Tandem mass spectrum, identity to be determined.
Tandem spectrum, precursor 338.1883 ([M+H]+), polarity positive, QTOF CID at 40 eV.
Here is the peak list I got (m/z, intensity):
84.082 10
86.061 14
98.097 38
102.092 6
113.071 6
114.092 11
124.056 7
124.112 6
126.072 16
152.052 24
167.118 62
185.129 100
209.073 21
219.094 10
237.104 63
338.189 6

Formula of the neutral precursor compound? C17H24FN3O3
Canonical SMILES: Cc1ccc(F)c(NC(=O)C(=O)NCCCN2CCC(O)CC2)c1
